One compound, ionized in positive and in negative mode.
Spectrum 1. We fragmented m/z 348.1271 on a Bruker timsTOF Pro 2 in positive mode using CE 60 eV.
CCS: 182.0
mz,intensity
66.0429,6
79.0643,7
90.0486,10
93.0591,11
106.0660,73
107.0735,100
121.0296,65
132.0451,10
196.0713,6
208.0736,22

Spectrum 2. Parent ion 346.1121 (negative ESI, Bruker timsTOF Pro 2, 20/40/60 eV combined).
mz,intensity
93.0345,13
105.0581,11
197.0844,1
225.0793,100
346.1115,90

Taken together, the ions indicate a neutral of 347.1198 from 348.1271 as [M+H]+; 347.1194 from 346.1121 as [M-H]-.
Proposed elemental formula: C18H21NO4S
Main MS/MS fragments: from the [M+H]+ precursor, 132.0451 C8H6NO+, 121.0296 C7H5O2+, 107.0735 C7H9N+, 106.0660 C7H8N+, 90.0486 C4H10S+
Annotation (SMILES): CC(C)(C)S(=O)(=O)Cc1cccc(NC(=O)c2ccccc2O)c1
Molecule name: 2-hydroxy-N-{3-[(2-methylpropane-2-sulfonyl)methyl]phenyl}benzamide
